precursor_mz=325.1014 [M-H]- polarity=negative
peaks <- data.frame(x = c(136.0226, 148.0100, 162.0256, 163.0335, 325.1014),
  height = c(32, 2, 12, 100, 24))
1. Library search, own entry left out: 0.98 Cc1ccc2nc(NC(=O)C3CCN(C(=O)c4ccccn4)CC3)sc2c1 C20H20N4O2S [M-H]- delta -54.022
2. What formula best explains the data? C18H18N2O2S
3. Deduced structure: COc1ccc(CCC(=O)Nc2nc3ccc(C)cc3s2)cc1
4. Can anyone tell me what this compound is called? 3-(4-methoxyphenyl)-N-(6-methyl-1,3-benzothiazol-2-yl)propanamide
5. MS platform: Orbitrap ID-X, MSn scans merged into one pseudo-MS2
6. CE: stepped or merged NCE 20/40/45/60
